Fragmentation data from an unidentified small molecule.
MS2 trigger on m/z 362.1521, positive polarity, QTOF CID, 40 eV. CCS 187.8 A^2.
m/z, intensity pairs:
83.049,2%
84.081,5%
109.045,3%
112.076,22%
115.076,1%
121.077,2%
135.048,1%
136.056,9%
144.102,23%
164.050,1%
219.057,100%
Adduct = [M+H]+
Formula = C18H20FN3O4
Groups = ester; amide; phenol; methoxy; benzene ring; pyrrolidine; pyrazole
Smiles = COC(=O)C1CN(C(=O)c2nn(-c3ccc(F)cc3C)cc2O)CC1C
